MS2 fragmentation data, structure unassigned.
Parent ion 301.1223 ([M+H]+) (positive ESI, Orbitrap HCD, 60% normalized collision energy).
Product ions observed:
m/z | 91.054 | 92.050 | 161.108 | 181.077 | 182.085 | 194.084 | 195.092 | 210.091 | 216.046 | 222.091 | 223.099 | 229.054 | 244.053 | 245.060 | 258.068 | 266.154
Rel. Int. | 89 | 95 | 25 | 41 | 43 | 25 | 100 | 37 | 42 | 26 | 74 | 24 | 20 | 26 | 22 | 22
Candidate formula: C16H17ClN4. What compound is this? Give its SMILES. CCCCc1ccc(-n2nc3cc(N)c(Cl)cc3n2)cc1.
